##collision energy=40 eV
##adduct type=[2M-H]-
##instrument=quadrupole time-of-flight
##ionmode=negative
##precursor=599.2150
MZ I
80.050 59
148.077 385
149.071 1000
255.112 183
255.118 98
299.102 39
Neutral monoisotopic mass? 300.1110. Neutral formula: C16H16N2O4. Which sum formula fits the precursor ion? C32H31N4O8-. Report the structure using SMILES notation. Cc1c[nH]cc1C(=O)N1CCOc2ccccc2C1C(=O)O.
